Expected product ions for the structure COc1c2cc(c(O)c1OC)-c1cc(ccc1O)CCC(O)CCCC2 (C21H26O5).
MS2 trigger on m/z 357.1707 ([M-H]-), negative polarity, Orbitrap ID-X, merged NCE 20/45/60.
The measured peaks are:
HIGH (over 30%): 227.143, 327.122, 357.168
MID (5 to 30%): 255.138, 283.133, 289.106, 299.128
LOW (up to 5%): 59.014
